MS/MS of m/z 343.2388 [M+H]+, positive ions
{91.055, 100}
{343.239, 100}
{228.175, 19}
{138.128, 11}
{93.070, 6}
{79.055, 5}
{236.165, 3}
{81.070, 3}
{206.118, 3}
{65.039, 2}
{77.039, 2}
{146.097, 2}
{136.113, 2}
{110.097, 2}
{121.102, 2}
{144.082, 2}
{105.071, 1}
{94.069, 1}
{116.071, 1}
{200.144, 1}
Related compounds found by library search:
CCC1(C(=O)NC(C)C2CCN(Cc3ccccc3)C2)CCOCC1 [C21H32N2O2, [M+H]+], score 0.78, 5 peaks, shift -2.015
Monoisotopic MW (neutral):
342.2307
Formulas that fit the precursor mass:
C16H33F3N2S (-0.4 ppm), C21H30N2O2 (+2.3 ppm), C11H28F2N8O2 (+3.5 ppm), C16H31ClN6 (+4.8 ppm), C18H31F5 (-9.0 ppm); 21 CHNOPSFCl formulas within 10 ppm
Write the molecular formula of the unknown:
C21H30N2O2
Which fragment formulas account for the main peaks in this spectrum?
228.175 C16H22N+; 138.128 C9H16N+; 93.070 C7H9+; 91.055 C7H7+; 79.055 C6H7+
Key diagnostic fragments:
91.055 = benzyl/tropylium, 77.039 = phenyl
What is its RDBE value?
8
Enter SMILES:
CC1C(NC(=O)CC2COC2)CC2(CCC2)CN1Cc1ccccc1
Name:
rac-N-[(7R,8S)-6-benzyl-7-methyl-6-azaspiro[3.5]nonan-8-yl]-2-(oxetan-3-yl)acetamide
Which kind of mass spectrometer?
Bruker timsTOF Pro 2
Which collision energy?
20/40/60 eV combined
Collision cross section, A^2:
188.2
